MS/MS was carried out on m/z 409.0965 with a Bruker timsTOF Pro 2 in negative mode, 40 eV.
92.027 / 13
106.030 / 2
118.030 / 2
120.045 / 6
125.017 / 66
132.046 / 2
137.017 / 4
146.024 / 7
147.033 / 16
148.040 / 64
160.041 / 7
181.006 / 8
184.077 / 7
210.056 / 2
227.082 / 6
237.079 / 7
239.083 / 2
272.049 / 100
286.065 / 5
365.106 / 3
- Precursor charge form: [M-H]-
- Molecular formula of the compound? C22H19ClN2O4
- Fragment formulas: 272.049 C15H11ClNO2-, 181.006 C9H6ClO2-, 148.040 C8H6NO2-, 146.024 C8H4NO2-, 125.017 C7H6Cl-
- Structure, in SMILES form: O=C(NC(Cc1cccc(Cl)c1)C(=O)O)c1cccc(OCc2cccnc2)c1
